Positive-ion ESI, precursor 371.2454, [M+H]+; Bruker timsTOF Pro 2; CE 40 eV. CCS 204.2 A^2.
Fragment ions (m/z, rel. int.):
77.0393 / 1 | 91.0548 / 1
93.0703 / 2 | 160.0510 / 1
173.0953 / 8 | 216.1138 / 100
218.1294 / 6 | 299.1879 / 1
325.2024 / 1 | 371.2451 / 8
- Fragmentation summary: 218.1294 C12H16N3O+; 216.1138 C12H14N3O+
- What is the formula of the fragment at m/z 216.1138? C12H14N3O+
- Which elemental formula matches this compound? C21H30N4O2
- Please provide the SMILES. CCOC1CC2(CCN(C(=O)c3cnc4c(c3)c(C(C)(C)C)nn4C)C2)C1
- Name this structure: 6-{3-tert-butyl-1-methyl-1H-pyrazolo[3,4-b]pyridine-5-carbonyl}-2-ethoxy-6-azaspiro[3.4]octane
